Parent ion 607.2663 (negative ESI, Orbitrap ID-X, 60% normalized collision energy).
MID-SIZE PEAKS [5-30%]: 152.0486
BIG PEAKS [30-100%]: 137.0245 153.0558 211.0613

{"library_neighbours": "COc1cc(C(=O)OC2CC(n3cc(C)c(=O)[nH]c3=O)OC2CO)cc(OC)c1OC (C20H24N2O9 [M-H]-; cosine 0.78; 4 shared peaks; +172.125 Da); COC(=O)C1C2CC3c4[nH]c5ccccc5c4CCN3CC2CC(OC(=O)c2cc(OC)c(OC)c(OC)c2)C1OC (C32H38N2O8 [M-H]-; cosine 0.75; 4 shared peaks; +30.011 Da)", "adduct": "[M-H]-", "formula": "C33H40N2O9", "fragments": "211.0613 C10H11O5-, 153.0558 C8H9O3-, 152.0486 C8H8O3-", "class": "Alkaloids and derivatives > Yohimbine alkaloids", "groups": "ester, methoxy, tertiary amine, benzene ring, indole, piperidine", "smiles": "COC(=O)C1C2CC3c4[nH]c5cc(OC)ccc5c4CCN3CC2CC(OC(=O)c2cc(OC)c(OC)c(OC)c2)C1OC", "name": "reserpine"}
